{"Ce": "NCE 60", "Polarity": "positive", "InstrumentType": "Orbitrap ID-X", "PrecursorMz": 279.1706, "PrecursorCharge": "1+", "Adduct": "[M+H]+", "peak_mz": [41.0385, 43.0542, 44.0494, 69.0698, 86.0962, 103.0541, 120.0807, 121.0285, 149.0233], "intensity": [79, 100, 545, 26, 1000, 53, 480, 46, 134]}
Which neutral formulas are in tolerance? C15H22N2O3 (+1.0 ppm), C8H22N8OS (-1.5 ppm), C13H24F2N2S (+1.8 ppm), C10H23ClN6O (+4.1 ppm); 7 CHNOPSFCl formulas within 5 ppm. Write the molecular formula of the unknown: C15H22N2O3. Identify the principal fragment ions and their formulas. 120.0807 C8H10N+; 86.0962 C5H12N+; 44.0494 C2H6N+. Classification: Amino acids, peptides, and analogues. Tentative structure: CC(C)CC(N)C(=O)NC(Cc1ccccc1)C(=O)O. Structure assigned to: H-leu-phe-oh.
